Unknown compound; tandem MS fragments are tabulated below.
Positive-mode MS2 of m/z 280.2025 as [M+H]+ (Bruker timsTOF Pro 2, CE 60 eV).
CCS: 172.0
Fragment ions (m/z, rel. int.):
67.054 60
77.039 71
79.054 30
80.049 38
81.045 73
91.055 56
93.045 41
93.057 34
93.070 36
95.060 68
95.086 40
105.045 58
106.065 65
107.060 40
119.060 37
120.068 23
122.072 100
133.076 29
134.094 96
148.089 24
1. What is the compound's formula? C15H25N3O2
2. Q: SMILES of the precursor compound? C1(OC)CCCCCC1Nc1cc(C)nc(COC)n1
